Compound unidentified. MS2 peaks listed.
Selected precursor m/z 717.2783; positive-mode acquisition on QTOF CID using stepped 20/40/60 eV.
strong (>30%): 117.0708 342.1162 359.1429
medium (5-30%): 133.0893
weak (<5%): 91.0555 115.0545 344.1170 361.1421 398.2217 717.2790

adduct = [2M+H]+
fragments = 342.1162 C19H20NO3S+, 133.0893 C9H11N+, 117.0708 C9H9+
formula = C19H22N2O3S
smiles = Cc1ccc2c(c1)CC(C(=O)NCc1ccc(C(C)N)cc1)S2(=O)=O
name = N-{[4-(1-aminoethyl)phenyl]methyl}-5-methyl-1,1-dioxo-2,3-dihydro-1lambda6-benzothiophene-2-carboxamide
